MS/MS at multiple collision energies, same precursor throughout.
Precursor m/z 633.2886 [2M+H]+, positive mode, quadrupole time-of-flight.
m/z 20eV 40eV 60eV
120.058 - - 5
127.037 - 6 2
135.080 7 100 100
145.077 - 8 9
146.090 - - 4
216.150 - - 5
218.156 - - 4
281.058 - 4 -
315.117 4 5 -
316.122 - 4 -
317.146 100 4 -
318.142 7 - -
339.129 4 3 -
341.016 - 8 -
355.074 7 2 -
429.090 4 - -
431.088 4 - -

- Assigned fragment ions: 135.080 C9H11O+
- Provide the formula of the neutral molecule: C15H19F3N2O2
- Name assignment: 3-{[(3-methoxy-4-methylphenyl)methyl]amino}-1-(2,2,2-trifluoroethyl)pyrrolidin-2-one
- Predicted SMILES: COc1cc(CNC2CCN(CC(F)(F)F)C2=O)ccc1C
